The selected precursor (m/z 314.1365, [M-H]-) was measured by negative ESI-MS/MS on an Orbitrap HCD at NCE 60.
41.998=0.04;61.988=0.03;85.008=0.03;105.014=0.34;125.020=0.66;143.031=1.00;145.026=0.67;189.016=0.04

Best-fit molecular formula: C16H20F3NO2
Functional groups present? amide; benzene ring; aryl fluoride
Can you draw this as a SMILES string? CC(C)(NC(=O)c1ccc(C(F)F)c(F)c1)C1CCOCC1
